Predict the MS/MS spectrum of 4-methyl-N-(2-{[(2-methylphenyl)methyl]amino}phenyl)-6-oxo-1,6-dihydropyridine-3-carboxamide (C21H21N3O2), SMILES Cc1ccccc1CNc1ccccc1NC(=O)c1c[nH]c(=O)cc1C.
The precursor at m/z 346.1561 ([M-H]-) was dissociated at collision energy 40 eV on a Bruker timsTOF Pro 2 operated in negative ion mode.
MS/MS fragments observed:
s, 30-100%:
133.0407 / 132.0333 / 108.0460
m, 5-30%:
240.0778 / 237.1049 / 225.0702 / 224.0829 / 199.0877 / 197.0716
w, 0-5%:
299.1378 / 259.1264 / 225.0660 / 208.1019 / 117.0450
